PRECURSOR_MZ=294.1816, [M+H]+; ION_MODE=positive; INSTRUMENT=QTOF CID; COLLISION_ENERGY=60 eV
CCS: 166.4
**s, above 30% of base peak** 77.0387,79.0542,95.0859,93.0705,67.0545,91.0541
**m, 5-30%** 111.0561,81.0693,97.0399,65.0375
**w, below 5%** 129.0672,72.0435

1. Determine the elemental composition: C15H23N3O3
2. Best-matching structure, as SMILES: C1(NC(=O)Nc2c(C)noc2C)CCOC2(CCCC2)C1
